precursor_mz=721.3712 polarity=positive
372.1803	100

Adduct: [2M+Na]+
Formula: C20H23N5O
Fragments: 372.1803 C20H23N5NaO+
Instrument: Bruker timsTOF Pro 2
Collision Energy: 40 eV
Ccs: 254.0
